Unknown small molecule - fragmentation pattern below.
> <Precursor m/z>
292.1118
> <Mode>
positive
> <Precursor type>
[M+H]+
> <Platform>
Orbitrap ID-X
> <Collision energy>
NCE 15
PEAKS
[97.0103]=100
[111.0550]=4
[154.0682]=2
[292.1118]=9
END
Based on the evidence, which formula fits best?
C14H17N3O2S
Elucidated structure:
C(c1cccs1)N(C(=O)c1ccnc(OC)n1)C(C)C
